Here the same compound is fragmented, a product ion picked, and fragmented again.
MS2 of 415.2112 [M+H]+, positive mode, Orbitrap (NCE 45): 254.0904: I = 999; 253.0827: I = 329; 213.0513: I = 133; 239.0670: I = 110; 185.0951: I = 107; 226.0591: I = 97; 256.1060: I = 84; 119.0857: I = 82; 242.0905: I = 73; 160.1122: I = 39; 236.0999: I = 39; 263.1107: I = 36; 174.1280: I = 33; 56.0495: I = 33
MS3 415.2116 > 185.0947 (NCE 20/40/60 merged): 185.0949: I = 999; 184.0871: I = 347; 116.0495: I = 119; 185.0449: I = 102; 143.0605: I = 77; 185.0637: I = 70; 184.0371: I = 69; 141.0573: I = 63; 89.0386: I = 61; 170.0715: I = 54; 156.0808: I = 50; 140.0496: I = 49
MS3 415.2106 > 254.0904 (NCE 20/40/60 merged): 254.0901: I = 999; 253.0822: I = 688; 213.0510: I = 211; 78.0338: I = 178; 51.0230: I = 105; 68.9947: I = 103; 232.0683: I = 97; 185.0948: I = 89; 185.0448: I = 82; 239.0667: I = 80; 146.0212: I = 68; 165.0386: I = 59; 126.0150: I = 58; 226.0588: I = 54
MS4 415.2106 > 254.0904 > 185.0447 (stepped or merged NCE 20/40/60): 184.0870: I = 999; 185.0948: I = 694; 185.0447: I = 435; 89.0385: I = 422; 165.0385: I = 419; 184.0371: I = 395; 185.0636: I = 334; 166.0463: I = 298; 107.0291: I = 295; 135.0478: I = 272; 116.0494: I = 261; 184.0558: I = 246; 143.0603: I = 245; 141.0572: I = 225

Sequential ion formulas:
C23H26F3N4+ -(C12H15F3N)-> C11H11N3+
C23H26F3N4+ -(C11H15N)-> C12H11F3N3+
Question: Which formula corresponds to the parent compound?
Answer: C23H25F3N4
Question: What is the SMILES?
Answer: FC(F)(F)c1c(CN2CCC(c3ccccc3)CC2)ccn2c(CC3CC3)nnc12
